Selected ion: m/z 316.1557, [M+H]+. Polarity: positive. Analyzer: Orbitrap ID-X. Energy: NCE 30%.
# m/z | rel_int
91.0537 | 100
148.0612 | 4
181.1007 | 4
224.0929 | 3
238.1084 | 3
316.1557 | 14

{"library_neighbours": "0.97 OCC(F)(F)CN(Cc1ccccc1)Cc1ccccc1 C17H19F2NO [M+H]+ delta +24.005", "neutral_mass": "315.1484", "candidate_formulas": "C19H17N5 (+0.1 ppm), C15H22FNO5 (+0.7 ppm), C8H22FN7O3S (-1.5 ppm), C16H26FNS2 (-2.1 ppm), C16H18FN5O (-3.5 ppm); 17 CHNOPSFCl formulas within 5 ppm", "formula": "C19H17N5", "smiles": "N#Cc1cnc(N(Cc2ccccc2)Cc2ccccc2)nc1N", "name": "4-amino-2-(dibenzylamino)-5-pyrimidinecarbonitrile"}
